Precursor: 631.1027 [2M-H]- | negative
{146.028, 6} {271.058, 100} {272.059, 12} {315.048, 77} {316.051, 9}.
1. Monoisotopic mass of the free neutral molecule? 316.0551
2. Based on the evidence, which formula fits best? C12H16N2O4S2
3. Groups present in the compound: carboxylic acid, sulfonamide, piperidine, thiazole
4. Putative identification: 1-[(2-cyclopropyl-1,3-thiazol-5-yl)sulfonyl]piperidine-3-carboxylic acid
5. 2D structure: O=C(O)C1CCCN(S(=O)(=O)c2cnc(C3CC3)s2)C1
6. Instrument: Bruker timsTOF Pro 2
7. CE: 20/40/60 eV combined
8. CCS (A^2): 240.1
